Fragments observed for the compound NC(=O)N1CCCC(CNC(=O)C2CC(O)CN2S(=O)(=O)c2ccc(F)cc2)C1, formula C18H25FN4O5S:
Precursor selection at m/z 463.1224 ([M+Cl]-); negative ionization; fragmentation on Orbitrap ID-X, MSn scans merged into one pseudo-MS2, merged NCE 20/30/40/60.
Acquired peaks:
41.9984: 22.6
113.0357: 58.9
158.9917: 49.0
175.0877: 34.9
201.0667: 29.3
232.1088: 100.0
417.1121: 42.7
463.1220: 99.6
